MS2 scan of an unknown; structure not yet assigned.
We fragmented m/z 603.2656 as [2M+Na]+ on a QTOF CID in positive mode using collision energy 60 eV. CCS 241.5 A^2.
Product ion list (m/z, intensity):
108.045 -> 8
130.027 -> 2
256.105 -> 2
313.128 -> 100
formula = C14H18N4O3
name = 2-[(2R,4S)-4-methoxy-1-(2-methyl-1H-pyrrole-3-carbonyl)pyrrolidin-2-yl]-5-methyl-1,3,4-oxadiazole
smiles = COC1CC(c2nnc(C)o2)N(C(=O)c2cc[nH]c2C)C1
